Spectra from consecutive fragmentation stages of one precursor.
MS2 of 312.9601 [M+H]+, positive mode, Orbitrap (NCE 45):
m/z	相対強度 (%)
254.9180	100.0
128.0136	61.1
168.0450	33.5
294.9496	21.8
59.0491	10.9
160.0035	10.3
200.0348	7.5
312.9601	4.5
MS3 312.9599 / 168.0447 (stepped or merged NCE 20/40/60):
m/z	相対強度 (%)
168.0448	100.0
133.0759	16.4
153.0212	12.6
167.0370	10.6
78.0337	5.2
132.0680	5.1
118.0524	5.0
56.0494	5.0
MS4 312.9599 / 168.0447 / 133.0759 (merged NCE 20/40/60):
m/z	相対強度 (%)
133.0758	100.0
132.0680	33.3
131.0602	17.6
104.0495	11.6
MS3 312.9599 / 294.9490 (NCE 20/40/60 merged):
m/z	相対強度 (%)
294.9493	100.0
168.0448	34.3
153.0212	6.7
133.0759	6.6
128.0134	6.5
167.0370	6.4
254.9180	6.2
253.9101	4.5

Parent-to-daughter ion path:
C8H11ClIN2O+, minus H2IO gives C8H9ClN2+, minus Cl gives C8H9N2+
C8H11ClIN2O+, minus H2O gives C8H9ClIN2+
Q: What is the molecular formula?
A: C8H10ClIN2O
Q: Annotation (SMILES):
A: CC(CO)Nc1cc(I)c(Cl)cn1
